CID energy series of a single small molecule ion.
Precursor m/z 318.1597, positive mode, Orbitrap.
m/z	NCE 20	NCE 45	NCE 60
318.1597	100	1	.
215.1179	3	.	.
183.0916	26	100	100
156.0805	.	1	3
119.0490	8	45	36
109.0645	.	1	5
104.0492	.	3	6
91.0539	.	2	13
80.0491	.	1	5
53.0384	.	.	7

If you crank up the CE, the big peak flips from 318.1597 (C20H20N3O+) to 183.0916 (C12H11N2+).
How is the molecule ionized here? [M+H]+
Annotated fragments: 183.0916 C12H11N2+, 119.0490 C8H7O+, 91.0539 C7H7+
Suggest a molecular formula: C20H19N3O
Structure, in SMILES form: Cc1ccccc1C(=O)NCCc1cnc(-c2ccccc2)nc1
